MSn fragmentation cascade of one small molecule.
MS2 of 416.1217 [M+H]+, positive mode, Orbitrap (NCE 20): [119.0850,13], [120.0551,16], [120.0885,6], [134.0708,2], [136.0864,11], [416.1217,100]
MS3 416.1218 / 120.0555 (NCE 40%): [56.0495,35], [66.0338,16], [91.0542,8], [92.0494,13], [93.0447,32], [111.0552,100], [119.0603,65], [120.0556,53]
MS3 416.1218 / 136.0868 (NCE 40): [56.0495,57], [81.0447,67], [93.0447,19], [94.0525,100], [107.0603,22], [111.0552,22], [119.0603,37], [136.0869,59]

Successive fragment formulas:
C21H17F3N3O3+, minus C15H11F3O3 gives C6H6N3+
C21H17F3N3O3+, minus C14H7F3O3 gives C7H10N3+
formula: C21H16F3N3O3
smiles: O=C1c2cc(-c3ccc(OC(F)(F)F)cc3)ccc2OCCN1Cc1ncccn1
name: Eleclazine
